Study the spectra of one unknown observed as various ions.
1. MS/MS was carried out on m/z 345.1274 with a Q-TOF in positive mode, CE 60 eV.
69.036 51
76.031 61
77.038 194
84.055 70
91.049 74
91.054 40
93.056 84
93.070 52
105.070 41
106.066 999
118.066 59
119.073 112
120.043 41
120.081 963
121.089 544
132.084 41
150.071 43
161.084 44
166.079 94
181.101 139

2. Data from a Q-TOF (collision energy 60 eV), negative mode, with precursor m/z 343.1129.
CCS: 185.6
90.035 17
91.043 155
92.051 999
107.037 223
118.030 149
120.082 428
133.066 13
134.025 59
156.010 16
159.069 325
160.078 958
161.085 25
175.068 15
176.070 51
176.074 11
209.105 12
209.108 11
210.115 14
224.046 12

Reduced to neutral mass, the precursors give 344.1201 from 345.1274 as [M+H]+, 344.1202 from 343.1129 as [M-H]-.
{"formula": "C18H20N2O3S", "fragments": "from the [M+H]+ precursor, 121.089 C8H11N+; 120.081 C8H10N+; 119.073 C8H9N+; 106.066 C7H8N+; 77.038 C6H5+", "smiles": "Cc1ccc(NS(=O)(=O)c2ccc(NC(=O)C3CC3)cc2)c(C)c1"}
